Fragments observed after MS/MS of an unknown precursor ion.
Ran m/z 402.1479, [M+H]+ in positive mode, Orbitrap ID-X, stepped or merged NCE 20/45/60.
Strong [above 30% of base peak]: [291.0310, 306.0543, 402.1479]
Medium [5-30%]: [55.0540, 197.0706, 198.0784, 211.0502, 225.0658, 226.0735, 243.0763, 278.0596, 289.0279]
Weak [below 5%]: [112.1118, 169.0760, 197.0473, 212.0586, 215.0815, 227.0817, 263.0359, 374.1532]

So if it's [M+H]+, the molecule itself is 402.1479 - 1.0073 = 401.1406 Da.
Only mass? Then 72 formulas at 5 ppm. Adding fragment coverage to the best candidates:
C10H21F2N9O4S +0.2 ppm, 70%
C20H23N3O4S -0.8 ppm, 99%
C11H25FN7O4PS -1.0 ppm, 95%
C18H17F2N7O2 -1.4 ppm, 77%
C12H25ClFN7O3S -1.5 ppm, 68%
Formula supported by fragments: C20H23N3O4S, -0.8 ppm, RDBE 11.
MS2 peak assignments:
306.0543 C13H12N3O4S+, loss of C7H12
291.0310 C12H9N3O4S+, loss of C8H15
278.0596 C12H12N3O3S+, loss of C8H12O
225.0658 C13H9N2O2+, loss of C7H15NO2S
197.0706 C12H9N2O+, loss of C8H15NO3S
Cleaved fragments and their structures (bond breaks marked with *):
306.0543 *NS(=O)(=O)c1ccc2c(c1)C(=O)N(C)c1ncccc1O2
291.0310 *NS(=O)(=O)c1ccc2c(c1)C(=O)N(*)c1ncccc1O2
225.0658 *c1ccc2c(c1)C(=O)N(C)c1ncccc1O2
Candidate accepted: CN1C(=O)c2cc(S(=O)(=O)NC3CCCCCC3)ccc2Oc2cccnc21, C20H23N3O4S.
